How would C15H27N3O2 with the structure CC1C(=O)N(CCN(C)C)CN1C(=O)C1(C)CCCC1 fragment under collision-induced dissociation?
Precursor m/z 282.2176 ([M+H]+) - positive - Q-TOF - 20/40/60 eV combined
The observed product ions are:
| m/z | rel. int. | ion |
|---|---|---|
| 72.0824 | 2 | C4H10N+ |
| 83.0867 | 56 | C6H11+ |
| 101.1082 | 17 | C5H13N2+ |
| 111.0812 | 3 | C7H11O+ |
| 127.0874 | 6 | C6H11N2O+ |
| 154.1256 | 8 | C9H16NO+ |
| 172.1454 | 11 | C8H18N3O+ |
| 182.1185 | 7 | C10H16NO2+ |
| 237.1607 | 5 | C13H21N2O2+ |
| 282.2182 | 100 | C15H28N3O2+ |
